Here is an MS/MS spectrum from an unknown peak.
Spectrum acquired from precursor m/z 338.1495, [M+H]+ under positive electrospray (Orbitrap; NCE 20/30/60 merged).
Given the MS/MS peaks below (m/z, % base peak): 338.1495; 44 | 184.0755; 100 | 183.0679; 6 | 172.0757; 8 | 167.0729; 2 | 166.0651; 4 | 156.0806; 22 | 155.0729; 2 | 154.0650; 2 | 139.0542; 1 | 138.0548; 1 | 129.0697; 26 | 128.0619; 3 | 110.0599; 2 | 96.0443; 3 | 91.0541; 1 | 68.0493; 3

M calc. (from [M+H]+): 338.1495 - 1.0073 = 337.1422 Da
Of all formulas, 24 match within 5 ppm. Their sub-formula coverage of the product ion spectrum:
C9H17F2N9O3 -0.1 ppm, 100%
C19H19N3O3 -1.2 ppm, 100%
C13H20N7O2P +1.8 ppm, 100%
Tie-break: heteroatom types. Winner C19H19N3O3 (-1.2 ppm, RDBE 12); runner-up C9H17F2N9O3 needs more element kinds.
Explaining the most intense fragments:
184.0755 C12H10NO+, loss of C7H10N2O2
183.0679 C12H9NO+, loss of C7H11N2O2
172.0757 C11H10NO+, loss of C8H10N2O2
166.0651 C12H8N+, loss of C7H12N2O3
156.0806 C11H10N+, loss of C8H10N2O3
Interpreted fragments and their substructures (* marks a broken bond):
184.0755 *Cc1cccnc1Oc1ccccc1
183.0679 *Cc1cccnc1Oc1ccccc1
172.0757 *c1cccnc1Oc1ccccc1
Our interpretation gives 2-(3,5-DIMETHYL-1,2-OXAZOL-4-YL)-N-[(2-PHENOXYPYRIDIN-3-YL)METHYL]ACETAMIDE (C19H19N3O3): Cc1noc(C)c1CC(=O)NCc1cccnc1Oc1ccccc1
